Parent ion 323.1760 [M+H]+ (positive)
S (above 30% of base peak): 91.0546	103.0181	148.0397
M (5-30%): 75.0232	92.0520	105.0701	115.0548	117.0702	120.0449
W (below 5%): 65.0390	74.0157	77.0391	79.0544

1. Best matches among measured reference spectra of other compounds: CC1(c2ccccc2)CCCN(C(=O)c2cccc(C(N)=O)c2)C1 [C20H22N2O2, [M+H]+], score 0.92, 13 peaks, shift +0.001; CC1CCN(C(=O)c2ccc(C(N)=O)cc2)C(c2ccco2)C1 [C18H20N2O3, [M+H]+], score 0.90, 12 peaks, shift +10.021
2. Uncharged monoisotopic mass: 322.1681
3. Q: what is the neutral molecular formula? C20H22N2O2
4. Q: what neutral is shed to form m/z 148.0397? C12H17N
5. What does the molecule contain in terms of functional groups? amide, benzene ring, piperidine
6. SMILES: c1(C(N)=O)ccc(C(=O)N2CCCC(C)(c3ccccc3)C2)cc1
7. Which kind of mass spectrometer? Bruker timsTOF Pro 2
8. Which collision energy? 60 eV
9. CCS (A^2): 180.7
